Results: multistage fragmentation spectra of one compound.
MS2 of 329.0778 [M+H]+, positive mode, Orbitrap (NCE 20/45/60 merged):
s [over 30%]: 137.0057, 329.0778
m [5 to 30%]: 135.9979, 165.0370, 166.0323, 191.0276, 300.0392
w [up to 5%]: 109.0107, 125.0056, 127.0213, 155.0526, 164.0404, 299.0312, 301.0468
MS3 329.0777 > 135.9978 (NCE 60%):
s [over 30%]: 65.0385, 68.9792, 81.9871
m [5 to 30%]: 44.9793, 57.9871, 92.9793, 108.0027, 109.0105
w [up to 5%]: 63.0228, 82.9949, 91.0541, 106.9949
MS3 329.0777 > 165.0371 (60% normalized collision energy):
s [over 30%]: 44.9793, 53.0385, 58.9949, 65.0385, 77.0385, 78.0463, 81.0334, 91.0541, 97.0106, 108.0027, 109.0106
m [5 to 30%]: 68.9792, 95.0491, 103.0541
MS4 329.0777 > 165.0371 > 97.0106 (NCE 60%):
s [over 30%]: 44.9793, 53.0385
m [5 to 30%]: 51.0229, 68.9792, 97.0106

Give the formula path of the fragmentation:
C17H17N2OS2+ -(C10H13N2S)-> C7H4OS+
C17H17N2OS2+ -(C8H8N2S)-> C9H9OS+
formula	C17H16N2OS2
smiles	CCSc1cccc(C(=O)Nc2ccc3nc(C)sc3c2)c1
